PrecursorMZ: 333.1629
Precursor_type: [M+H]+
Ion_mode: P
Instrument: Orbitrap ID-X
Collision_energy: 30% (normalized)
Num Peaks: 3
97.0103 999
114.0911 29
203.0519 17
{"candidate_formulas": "C18H24N2O2S (-0.7 ppm), C13H27F2O5P (-2.4 ppm), C11H27ClFN4O2P (+3.6 ppm); 26 CHNOPSFCl formulas within 5 ppm", "formula": "C18H24N2O2S", "groups": "secondary amine; tertiary amine; benzene ring; morpholine; thiophene", "smiles": "C1COCCN1CCNCc1ccc(OCc2cccs2)cc1", "name": "2-(morpholin-4-yl)-N-[4-(thiophen-2-ylmethoxy)benzyl]ethanamine"}
